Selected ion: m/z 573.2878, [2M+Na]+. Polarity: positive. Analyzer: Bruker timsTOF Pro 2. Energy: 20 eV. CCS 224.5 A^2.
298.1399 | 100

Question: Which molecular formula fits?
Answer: C12H17N7O
Question: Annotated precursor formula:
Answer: C24H34N14NaO2+
Question: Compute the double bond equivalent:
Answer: 8
